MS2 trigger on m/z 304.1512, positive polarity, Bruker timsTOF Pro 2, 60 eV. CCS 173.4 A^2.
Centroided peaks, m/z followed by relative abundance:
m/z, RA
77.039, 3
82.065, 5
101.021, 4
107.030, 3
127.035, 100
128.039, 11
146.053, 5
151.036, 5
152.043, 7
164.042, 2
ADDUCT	[M+H-NH3]+
PRECURSOR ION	C18H20F2NO+
FORMULA	C18H22F2N2O
GROUPS	lactam, secondary amine, benzene ring, aryl fluoride
SMILES	O=C1CCC(NC2CC(c3cc(F)cc(F)c3)C2)C2(CCC2)N1
NAME	9-{[3-(3,5-difluorophenyl)cyclobutyl]amino}-5-azaspiro[3.5]nonan-6-one
